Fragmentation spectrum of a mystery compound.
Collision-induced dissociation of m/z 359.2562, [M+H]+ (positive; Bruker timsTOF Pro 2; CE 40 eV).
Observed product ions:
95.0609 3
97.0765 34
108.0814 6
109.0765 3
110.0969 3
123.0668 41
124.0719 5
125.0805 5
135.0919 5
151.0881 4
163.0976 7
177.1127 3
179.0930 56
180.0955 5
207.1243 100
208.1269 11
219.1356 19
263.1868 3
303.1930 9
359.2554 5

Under [M+H]+, neutral M equals 359.2562 - 1.0073 = 358.2489 Da.
Only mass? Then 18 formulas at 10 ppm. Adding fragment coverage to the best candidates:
C11H32ClFN10 +1.5 ppm, 58%
C19H30N6O +2.3 ppm, 90%
C19H38N2S2 +3.6 ppm, 67%
C14H30F4N6 +5.9 ppm, 52%
Alternative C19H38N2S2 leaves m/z 219.1356 unexplained; C19H30N6O annotates it as C10H15N6+.
Preferred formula C19H30N6O -- +2.3 ppm, RDBE 8, strongest fragment support.
Observed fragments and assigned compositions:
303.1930 C15H23N6O+, loss of butene (C4H8)
219.1356 C10H15N6+, loss of C9H16O
207.1243 C10H15N4O+, loss of C9H16N2
179.0930 C8H11N4O+, loss of C11H20N2
163.0976 C8H11N4+, loss of C11H20N2O
108.0814 C7H10N+, loss of C12H21N5O
97.0765 C5H9N2+, loss of C14H22N4O
Fragment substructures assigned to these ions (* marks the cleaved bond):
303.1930 *n1c(Cn2nc(C)cc2C)nnc1N1CCOCC2(CC2)C1
97.0765 *n1nc(C)cc1C
Solution: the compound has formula C19H30N6O and SMILES Cc1cc(C)n(Cc2nnc(N3CCOCC4(CC4)C3)n2CC(C)C)n1.
